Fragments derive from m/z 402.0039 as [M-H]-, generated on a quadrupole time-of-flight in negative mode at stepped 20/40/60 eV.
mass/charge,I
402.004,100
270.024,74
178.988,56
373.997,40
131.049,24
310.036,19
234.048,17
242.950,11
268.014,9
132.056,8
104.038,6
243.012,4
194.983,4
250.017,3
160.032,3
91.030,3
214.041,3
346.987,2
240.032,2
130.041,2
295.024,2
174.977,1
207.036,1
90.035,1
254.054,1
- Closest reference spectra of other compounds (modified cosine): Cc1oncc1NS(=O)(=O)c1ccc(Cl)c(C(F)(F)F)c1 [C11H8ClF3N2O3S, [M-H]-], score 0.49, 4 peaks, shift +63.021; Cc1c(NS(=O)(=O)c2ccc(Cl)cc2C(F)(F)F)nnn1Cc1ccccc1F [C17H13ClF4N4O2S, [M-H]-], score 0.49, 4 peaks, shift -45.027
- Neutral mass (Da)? 403.0118
- Possible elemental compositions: C14H9ClF3N5O2S (-1.4 ppm), C9H15Cl2F3N3O5P (+8.3 ppm), C11H6F5N3O8 (+9.1 ppm), C12H13Cl2F2N3O6 (-9.4 ppm); 227 CHNOPSFCl formulas within 10 ppm
- Which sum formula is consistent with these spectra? C14H9ClF3N5O2S
- Major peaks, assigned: 242.950 C7H3ClF3O2S-, 178.988 C7H3ClF3-
- Proposed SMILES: O=S(=O)(Nc1cccc(-n2cnnn2)c1)c1ccc(Cl)cc1C(F)(F)F
